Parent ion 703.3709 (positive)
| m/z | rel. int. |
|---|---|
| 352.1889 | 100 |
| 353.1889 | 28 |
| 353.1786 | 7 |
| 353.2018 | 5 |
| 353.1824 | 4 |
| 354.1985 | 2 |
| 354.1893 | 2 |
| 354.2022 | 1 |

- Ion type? [2M+H]+
- Best-fit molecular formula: C18H21N7O
- What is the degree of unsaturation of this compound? 12
- Which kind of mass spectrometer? Bruker timsTOF Pro 2
- Energy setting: 20 eV
- CCS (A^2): 284.2
